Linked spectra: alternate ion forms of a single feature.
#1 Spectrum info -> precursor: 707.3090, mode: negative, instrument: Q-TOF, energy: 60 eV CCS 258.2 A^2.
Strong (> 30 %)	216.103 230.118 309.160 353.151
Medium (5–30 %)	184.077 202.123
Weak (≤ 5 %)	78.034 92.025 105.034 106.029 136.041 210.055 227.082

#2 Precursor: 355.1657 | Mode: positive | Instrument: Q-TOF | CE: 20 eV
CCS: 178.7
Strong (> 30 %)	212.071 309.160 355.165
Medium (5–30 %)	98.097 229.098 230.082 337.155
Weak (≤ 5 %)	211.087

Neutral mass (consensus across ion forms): 354.1581 from 707.3090 as [2M-H]-; 354.1584 from 355.1657 as [M+H]+
Formula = C20H22N2O4
Fragments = from the [M+H]+ precursor, 337.155 C20H21N2O3+, 309.160 C19H21N2O2+, 229.098 C13H13N2O2+, 212.071 C13H10NO2+, 98.097 C6H12N+
Smiles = O=C(NC1(C(=O)O)CCCCC1)c1cccc(OCc2cccnc2)c1
